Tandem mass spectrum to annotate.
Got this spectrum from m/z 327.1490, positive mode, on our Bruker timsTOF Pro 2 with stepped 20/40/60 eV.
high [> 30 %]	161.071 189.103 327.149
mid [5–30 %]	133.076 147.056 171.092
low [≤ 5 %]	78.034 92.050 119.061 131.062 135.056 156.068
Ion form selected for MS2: [M+H]+
Molecule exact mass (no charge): 326.1413
PRECURSOR_FORMULA: C14H23N4O3S+
Fragment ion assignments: 189.103 C11H13N2O+; 161.071 C9H9N2O+; 133.076 C8H9N2+
Fragment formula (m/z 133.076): C8H9N2+
If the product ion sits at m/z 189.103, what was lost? C3H10N2O2S
What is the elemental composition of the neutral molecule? C14H22N4O3S
Rings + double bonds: 6
Substructure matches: amide, sulfonamide, pyridine, piperidine
Proposed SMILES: CC(CNC(=O)c1cccnc1N1CCCCC1)S(N)(=O)=O
